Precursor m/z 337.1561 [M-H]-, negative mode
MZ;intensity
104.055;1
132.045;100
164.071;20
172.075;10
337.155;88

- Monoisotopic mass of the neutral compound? 338.1630
- What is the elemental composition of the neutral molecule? C20H22N2O3
- Exercise: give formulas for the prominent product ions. 172.075 C11H10NO-, 164.071 C9H10NO2-, 132.045 C8H6NO-
- Which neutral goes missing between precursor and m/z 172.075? C9H11NO2
- What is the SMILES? COCc1ccccc1C(=O)NC1CC(=O)N(Cc2ccccc2)C1
- MS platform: Bruker timsTOF Pro 2
- Which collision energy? 20 eV
- Collision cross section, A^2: 186.4
